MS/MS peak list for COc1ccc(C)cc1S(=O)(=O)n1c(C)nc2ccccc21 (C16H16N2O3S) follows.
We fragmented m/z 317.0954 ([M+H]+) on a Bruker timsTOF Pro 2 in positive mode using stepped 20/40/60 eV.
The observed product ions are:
30-100%	91.0545 [C7H7+] / 185.0273 [C8H9O3S+] / 317.0959 [C16H17N2O3S+]
5-30%	77.0388 [C6H5+] / 93.0701 [C7H9+] / 137.0601 / 109.0651 [C7H9O+] / 65.0390 / 121.0652 [C8H9O+]
0-5%	187.0239 / 105.0338 [C7H5O+] / 131.0608 [C8H7N2+]
CCS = 164.8
